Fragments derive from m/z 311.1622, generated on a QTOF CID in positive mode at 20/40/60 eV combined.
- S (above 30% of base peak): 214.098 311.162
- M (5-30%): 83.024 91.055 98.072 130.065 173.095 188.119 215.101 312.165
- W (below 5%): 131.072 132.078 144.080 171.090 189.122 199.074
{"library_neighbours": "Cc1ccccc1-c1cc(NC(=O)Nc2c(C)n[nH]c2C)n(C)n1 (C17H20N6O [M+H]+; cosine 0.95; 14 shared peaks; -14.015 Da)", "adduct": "[M+H]+", "formula": "C16H18N6O", "precursor_ion": "C16H19N6O+", "fragments": "214.098 C12H12N3O+; 188.119 C11H14N3+; 171.090 C11H11N2+; 98.072 C4H8N3+; 91.055 C7H7+", "groups": "urea, benzene ring, pyrazole", "name": "1-(1-methyl-1H-pyrazol-4-yl)-3-[1-methyl-3-(2-methylphenyl)-1H-pyrazol-5-yl]urea", "smiles": "Cn1nc(-c2ccccc2C)cc1NC(=O)Nc1cnn(C)c1"}
